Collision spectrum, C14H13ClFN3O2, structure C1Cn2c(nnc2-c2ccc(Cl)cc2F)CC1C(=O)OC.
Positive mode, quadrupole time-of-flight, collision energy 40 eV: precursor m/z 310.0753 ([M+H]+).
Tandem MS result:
strong (>30%): 250.0549 310.0767
medium (5-30%): 95.0607 156.0017 210.0237 248.0391
weak (<5%): 78.0345 211.0310 235.0320 278.0497
